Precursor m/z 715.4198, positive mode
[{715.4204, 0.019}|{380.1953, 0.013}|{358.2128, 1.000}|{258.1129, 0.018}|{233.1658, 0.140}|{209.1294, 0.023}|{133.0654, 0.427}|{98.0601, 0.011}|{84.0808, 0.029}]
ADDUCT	[2M+H]+
FORMULA	C20H27N3O3
FRAGMENTS	358.2128 C20H28N3O3+; 233.1658 C14H21N2O+; 133.0654 C9H9O+
GROUPS	amide, lactam, benzene ring, piperidine
SMILES	CCc1ccc(C(=O)NC2CCCN(C(=O)C3CCCC(=O)N3)C2)cc1
INSTRUMENT	Bruker timsTOF Pro 2
COLLISION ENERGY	stepped 20/40/60 eV
CCS	268.6
